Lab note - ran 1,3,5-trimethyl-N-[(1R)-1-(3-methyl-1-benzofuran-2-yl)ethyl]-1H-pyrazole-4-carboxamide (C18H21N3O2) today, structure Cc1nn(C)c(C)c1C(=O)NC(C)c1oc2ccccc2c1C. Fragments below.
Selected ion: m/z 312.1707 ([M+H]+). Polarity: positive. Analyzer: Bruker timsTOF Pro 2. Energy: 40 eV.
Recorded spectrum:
<masses>159.081 154.098 137.072 131.087 131.050 111.092</masses>
<heights>20 40 26 2 3 100</heights>
Ion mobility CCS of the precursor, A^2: 182.1
